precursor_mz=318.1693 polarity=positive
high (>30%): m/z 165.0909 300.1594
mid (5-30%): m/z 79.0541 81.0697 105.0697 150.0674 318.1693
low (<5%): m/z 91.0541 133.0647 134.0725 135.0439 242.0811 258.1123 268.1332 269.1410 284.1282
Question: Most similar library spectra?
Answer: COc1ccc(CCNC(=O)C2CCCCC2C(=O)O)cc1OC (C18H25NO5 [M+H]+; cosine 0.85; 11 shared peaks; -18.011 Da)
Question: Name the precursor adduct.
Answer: [M+H]+
Question: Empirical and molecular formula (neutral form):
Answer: C18H23NO4
Question: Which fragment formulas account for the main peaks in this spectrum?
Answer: 300.1594 C18H22NO3+; 269.1410 C17H19NO2+; 258.1123 C15H16NO3+; 165.0909 C10H13O2+; 150.0674 C9H10O2+; 105.0697 C8H9+; 81.0697 C6H9+; 79.0541 C6H7+
Question: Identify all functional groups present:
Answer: lactam; alcohol; methoxy; benzene ring
Question: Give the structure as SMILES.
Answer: COc1ccc(CCN2C(=O)C3=C(CCCC3)C2O)cc1OC
Question: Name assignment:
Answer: 2-[2-(3,4-dimethoxyphenyl)ethyl]-3-hydroxy-2,3,4,5,6,7-hexahydro-1H-isoindol-1-one
Question: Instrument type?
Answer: Orbitrap ID-X, MSn scans merged into one pseudo-MS2
Question: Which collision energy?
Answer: merged NCE 15/20/40/60
